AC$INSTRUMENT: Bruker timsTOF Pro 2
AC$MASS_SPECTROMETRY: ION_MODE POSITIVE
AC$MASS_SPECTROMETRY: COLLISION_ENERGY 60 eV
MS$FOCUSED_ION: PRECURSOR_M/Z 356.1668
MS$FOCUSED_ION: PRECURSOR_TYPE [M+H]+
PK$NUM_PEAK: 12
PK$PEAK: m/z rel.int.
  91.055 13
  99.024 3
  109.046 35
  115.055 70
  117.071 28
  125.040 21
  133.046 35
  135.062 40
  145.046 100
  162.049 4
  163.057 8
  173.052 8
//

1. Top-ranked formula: C21H22FNO3
2. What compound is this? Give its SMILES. O=C(O)CCC(Cc1ccccc1)NC(=O)C1CC1c1cccc(F)c1
